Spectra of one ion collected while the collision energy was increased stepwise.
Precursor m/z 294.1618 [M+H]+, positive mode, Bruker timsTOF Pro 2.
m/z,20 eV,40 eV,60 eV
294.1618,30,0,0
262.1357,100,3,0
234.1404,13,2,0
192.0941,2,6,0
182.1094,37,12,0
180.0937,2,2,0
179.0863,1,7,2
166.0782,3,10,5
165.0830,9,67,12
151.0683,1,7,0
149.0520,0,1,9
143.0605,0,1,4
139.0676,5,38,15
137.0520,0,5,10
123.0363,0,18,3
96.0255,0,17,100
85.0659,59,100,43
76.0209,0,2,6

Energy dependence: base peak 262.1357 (C14H17FN3O+) at low CE -> 96.0255 (C5H3FN+) at high CE.
1. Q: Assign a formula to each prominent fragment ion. 262.1357 C14H17FN3O+, 234.1404 C13H17FN3+, 182.1094 C9H13FN3+, 166.0782 C8H9FN3+, 165.0830 C9H10FN2+, 139.0676 C7H8FN2+, 123.0363 C6H4FN2+, 96.0255 C5H3FN+
2. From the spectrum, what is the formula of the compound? C15H20FN3O2
3. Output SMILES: COC1(C(=O)N2CCN(c3cccc(F)n3)CC2)CCC1
